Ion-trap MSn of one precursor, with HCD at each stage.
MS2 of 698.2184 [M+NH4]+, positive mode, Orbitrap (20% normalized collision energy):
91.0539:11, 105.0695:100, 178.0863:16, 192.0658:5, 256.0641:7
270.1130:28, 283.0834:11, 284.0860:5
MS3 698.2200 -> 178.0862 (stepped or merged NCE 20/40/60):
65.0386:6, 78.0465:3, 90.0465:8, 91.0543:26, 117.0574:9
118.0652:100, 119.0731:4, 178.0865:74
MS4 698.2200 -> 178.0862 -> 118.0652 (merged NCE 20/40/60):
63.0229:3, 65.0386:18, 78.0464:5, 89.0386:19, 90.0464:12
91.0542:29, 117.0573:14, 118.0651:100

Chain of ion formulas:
C34H40N3O9S2+ -(C24H28N2O7S2)-> C10H12NO2+ -(C2H4O2)-> C8H8N+
Which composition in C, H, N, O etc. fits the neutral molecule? C34H36N2O9S2
Candidate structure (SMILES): COC(=O)CN(c1ccc(CN(c2ccc(OCc3ccc(C)cc3)c(C(=O)OC)c2)S(=O)(=O)Cc2ccccc2)cc1)S(C)(=O)=O
Any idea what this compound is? PTP1B-IN-2
